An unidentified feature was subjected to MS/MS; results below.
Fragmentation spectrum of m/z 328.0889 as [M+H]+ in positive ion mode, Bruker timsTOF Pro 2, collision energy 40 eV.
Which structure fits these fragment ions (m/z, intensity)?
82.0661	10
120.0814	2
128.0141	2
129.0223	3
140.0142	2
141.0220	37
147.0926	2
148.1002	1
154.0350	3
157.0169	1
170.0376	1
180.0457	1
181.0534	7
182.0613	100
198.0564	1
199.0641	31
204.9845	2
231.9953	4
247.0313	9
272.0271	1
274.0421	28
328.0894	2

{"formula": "C14H18ClN3O2S", "smiles": "O=S(=O)(c1cnc(N2CC=CCC2)c(Cl)c1)N1CCCC1"}
